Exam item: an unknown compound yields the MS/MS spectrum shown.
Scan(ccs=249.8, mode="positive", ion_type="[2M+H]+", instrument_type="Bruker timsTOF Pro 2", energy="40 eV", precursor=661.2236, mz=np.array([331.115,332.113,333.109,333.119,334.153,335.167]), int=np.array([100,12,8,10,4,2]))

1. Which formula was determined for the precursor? C28H45N4O6S4+
2. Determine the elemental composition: C14H22N2O3S2
3. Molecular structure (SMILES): Cc1cc(S(N)(=O)=O)sc1C(=O)N(C)CC1CCCCC1
